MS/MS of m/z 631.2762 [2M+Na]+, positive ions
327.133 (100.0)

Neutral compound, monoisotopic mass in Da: 304.1423. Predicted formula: C16H20N2O4. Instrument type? Bruker timsTOF Pro 2. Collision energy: 20/40/60 eV combined. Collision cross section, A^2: 242.9.
